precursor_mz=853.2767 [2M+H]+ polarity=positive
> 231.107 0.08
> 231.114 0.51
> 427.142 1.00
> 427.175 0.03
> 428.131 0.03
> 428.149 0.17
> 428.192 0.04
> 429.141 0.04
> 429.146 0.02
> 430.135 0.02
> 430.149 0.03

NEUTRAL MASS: 426.1362
FORMULA: C21H22N4O4S
PRECURSOR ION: C42H45N8O8S2+
INSTRUMENT: Bruker timsTOF Pro 2
COLLISION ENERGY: 20/40/60 eV combined
